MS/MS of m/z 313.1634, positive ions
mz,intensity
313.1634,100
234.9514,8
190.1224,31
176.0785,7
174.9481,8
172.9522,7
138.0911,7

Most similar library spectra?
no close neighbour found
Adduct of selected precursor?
[M+Na]+
exact_mass_neutral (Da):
290.1743
Formulas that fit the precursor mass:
C15H22N4O2 (-0.3 ppm), C15H30OS2 (+1.3 ppm), C10H23ClN8 (+2.6 ppm); 8 CHNOPSFCl formulas within 5 ppm
Neutral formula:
C15H22N4O2
Proposed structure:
Cc1noc(C)c1C(C)(C)NC(=O)c1cnn(C(C)C)c1
MS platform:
Orbitrap ID-X
CE:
NCE 20%
